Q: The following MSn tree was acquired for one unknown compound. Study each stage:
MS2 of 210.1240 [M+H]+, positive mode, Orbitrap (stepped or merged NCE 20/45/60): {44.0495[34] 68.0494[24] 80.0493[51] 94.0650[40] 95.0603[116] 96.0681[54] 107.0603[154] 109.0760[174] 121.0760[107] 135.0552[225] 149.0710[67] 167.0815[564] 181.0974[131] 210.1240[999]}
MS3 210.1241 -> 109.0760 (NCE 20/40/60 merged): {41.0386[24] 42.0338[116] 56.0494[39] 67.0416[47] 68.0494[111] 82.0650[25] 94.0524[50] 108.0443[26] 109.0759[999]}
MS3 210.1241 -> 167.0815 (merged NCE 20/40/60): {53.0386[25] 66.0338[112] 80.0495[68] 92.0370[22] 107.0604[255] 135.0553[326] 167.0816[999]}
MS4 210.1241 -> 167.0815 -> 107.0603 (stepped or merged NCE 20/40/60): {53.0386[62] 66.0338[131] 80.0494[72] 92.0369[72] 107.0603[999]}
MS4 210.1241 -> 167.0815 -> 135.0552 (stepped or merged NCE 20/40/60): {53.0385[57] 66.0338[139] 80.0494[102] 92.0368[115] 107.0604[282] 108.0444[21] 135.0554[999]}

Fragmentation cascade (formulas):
C10H16N3O2+ -(C4H7NO2)-> C6H9N2+
C10H16N3O2+ -(C2H5N)-> C8H11N2O2+ -(C2H4O2)-> C6H7N2+
C10H16N3O2+ -(C2H5N)-> C8H11N2O2+ -(CH4O)-> C7H7N2O+
Question: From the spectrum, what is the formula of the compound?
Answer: C10H15N3O2
Question: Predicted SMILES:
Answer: COC(=O)C1CNCC1c1cncn1C
